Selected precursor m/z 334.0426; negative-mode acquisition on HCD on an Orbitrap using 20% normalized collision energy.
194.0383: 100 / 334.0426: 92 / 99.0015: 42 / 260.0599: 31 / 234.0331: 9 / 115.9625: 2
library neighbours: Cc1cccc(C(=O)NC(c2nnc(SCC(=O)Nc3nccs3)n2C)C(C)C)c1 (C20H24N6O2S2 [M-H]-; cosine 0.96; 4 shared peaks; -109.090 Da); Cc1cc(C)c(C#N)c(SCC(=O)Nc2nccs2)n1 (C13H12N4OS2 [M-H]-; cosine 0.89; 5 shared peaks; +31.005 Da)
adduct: [M-H]-
candidate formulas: C12H17NO6S2 (+0.4 ppm), C10H17ClF2NO5P (-0.6 ppm), C10H17ClF3N3S2 (-1.7 ppm), C13H13N5O2S2 (-3.6 ppm), C20H11ClFNO (-4.3 ppm); 46 CHNOPSFCl formulas within 5 ppm
formula: C13H13N5O2S2
fragments: 234.0331 C10H8N3O2S-, 194.0383 C8H8N3OS-, 99.0015 C3H3N2S-
smiles: CCn1c(SCC(=O)Nc2nccs2)nnc1-c1ccco1
